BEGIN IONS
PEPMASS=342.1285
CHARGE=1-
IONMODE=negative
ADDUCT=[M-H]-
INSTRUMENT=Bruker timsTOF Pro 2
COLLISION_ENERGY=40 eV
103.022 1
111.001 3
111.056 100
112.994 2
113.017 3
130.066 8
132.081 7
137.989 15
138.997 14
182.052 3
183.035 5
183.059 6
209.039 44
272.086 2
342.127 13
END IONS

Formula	C18H21N3O2S
Smiles	CC(C)C(=O)Nc1nc(CC(=O)N2CCc3cccc(C)c32)cs1
Name	2-methyl-N-{4-[2-(7-methyl-2,3-dihydro-1H-indol-1-yl)-2-oxoethyl]-1,3-thiazol-2-yl}propanamide
